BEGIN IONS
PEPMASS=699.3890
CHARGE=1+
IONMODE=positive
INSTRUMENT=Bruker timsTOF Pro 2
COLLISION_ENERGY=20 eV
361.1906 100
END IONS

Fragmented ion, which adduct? [2M+Na]+
Neutral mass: 338.2006
Determine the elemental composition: C18H27FN2O3
Hydrogen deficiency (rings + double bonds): 6
